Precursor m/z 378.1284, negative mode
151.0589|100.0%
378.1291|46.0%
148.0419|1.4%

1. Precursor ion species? [M-H]-
2. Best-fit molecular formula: C21H21N3O2S
3. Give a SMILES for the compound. Cc1cc(Oc2ncccn2)ccc1NC(=O)c1cc2c(s1)CCCCC2
4. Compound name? N-[2-methyl-4-(pyrimidin-2-yloxy)phenyl]-4H,5H,6H,7H,8H-cyclohepta[b]thiophene-2-carboxamide
5. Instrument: Bruker timsTOF Pro 2
6. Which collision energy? 20/40/60 eV combined
7. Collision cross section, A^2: 205.8
